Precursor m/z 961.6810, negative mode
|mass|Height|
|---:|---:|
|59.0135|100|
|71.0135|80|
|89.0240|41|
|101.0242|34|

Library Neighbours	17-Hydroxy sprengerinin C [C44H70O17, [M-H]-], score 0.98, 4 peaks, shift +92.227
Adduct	[M+HCOO]-
Neutral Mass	916.6851
Formula	C51H96O13
Fragments	101.0242 C4H5O3-; 89.0240 C3H5O3-; 71.0135 C3H3O2-; 59.0135 C2H3O2-
Diagnostic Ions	59.0135 = acetate or sugar cross-ring ion
Rdbe	4
Class	Polyterpenoids
Smiles	CC(C)=CCCC(C)(O)CCCC(C)(O)CCCC(C)(O)CCCC(C)(O)CCCC(C)(O)CCCC(C)(O)C(O)CCC(C)=CCCC(C)=CCOC1OC(CO)C(O)C(O)C1O
Instrument	Orbitrap ID-X
Collision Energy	60% (normalized)
